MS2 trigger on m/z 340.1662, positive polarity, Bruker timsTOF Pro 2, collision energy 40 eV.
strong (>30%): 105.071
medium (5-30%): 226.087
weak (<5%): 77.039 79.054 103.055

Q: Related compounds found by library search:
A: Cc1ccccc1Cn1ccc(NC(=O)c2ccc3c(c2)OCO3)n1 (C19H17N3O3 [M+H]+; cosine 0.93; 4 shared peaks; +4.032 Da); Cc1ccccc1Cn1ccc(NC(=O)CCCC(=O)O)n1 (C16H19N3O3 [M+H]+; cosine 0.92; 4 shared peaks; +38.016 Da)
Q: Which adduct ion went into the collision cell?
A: [M+H]+
Q: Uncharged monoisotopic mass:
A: 339.1583
Q: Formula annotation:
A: C19H21N3O3
Q: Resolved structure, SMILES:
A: Cc1cccc(Cn2cccc(C(=O)N3CCC(C(N)=O)C3)c2=O)c1
